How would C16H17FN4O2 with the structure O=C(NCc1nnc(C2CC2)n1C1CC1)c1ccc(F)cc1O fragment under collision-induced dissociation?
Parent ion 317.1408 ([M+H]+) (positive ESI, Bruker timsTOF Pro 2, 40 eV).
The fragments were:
big peaks [>30%]: [139.0200	162.1032	179.1300]
mid-size peaks [5-30%]: [94.0661	110.0723	122.0725	134.0722	137.0828	150.1033]
small peaks [<5%]: [93.0455	111.0251	121.0766	147.0796	161.0952]
CCS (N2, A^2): 176.3
